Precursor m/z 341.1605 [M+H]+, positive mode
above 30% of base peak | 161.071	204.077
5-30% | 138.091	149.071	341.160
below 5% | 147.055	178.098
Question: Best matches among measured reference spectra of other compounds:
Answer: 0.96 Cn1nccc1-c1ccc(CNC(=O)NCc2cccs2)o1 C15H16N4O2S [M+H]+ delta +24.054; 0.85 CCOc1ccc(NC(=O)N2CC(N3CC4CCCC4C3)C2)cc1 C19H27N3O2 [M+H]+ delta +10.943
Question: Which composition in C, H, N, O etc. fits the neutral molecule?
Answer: C18H20N4O3
Question: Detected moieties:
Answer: urea, benzene ring, furan, pyrazole
Question: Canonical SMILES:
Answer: CCOc1ccccc1NC(=O)NCc1ccc(-c2ccnn2C)o1
Question: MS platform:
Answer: Orbitrap ID-X
Question: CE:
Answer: 30% (normalized)
